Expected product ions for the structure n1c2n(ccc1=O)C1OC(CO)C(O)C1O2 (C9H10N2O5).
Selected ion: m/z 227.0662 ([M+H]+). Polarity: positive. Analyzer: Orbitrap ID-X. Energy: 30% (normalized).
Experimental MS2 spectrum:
dominant | 136.0392 179.0453
intermediate | 108.0442 227.0668
minor | 70.0285 110.0235 113.0344 166.0500
